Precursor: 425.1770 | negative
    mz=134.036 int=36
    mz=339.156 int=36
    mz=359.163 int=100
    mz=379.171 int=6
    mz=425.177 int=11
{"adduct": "[M+HCOO]-", "formula": "C17H22F2N6O2", "smiles": "Cn1cc(C(=O)NCC2CCN(C(=O)c3ccnn3CC(F)F)CC2)cn1", "name": "N-({1-[1-(2,2-difluoroethyl)-1H-pyrazole-5-carbonyl]piperidin-4-yl}methyl)-1-methyl-1H-pyrazole-4-carboxamide", "instrument": "Bruker timsTOF Pro 2", "collision_energy": "stepped 20/40/60 eV", "ccs": "202.9"}
